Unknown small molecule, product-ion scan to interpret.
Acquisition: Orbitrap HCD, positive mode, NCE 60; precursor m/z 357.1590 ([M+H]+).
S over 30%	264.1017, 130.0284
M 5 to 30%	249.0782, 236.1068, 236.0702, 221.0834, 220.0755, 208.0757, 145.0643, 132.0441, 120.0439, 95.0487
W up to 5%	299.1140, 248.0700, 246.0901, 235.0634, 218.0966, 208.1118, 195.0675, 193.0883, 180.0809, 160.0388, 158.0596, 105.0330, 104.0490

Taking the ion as [M+H]+, the neutral mass is 357.1590 - 1.0073 = 356.1517 Da.
36 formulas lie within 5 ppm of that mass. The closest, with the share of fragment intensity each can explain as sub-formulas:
C13H18F2N8O2 -1.0 ppm, 98%
C23H20N2O2 -2.1 ppm, 99%
C14H22FN6O2P -2.4 ppm, 99%
Parsimony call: C23H20N2O2 (-2.1 ppm, RDBE 15) beats C14H22FN6O2P, which covers the fragments equally but needs more heteroatom kinds.
Breaking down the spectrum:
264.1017 C17H14NO2+, loss of C6H7N
236.1068 C16H14NO+, loss of C7H7NO
236.0702 C15H10NO2+, loss of C8H11N
221.0834 C15H11NO+, loss of C8H10NO
130.0284 C8H4NO+, loss of C15H17NO
Answer: C23H20N2O2, CC1Cc2cc(C3Nc4ccccc4C(=O)N3c3ccccc3)ccc2O1
